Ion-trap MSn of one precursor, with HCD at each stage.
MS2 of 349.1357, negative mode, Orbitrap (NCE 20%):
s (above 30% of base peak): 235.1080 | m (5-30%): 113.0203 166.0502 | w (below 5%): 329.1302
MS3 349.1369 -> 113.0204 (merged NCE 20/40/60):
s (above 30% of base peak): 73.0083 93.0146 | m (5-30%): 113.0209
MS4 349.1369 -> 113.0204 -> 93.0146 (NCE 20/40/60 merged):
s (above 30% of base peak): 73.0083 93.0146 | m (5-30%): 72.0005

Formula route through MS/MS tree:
C18H19F2N2O3- -(C12H16N2O3)-> C6H3F2- -(FH)-> C6H2F-
adduct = [M-H]-
formula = C18H20F2N2O3
smiles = CCc1cc(C(=O)NC(CC)C(O)c2c(F)cccc2F)cc(=O)[nH]1
